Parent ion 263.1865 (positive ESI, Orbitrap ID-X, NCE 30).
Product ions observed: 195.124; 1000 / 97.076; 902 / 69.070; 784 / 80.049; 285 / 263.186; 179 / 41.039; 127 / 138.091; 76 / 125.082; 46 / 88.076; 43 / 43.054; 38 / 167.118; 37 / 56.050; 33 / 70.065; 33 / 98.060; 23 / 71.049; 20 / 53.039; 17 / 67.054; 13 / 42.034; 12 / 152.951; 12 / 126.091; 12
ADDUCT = [M+H]+
CANDIDATE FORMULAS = C14H22N4O (-0.5 ppm), C14H30S2 (+1.3 ppm), C13H26O5 (+4.6 ppm), C11H23FN4O2 (-4.9 ppm)
FORMULA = C14H22N4O
SMILES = CC1CC(n2nnc3c2CN(C(=O)C(C)C)CC3)C1
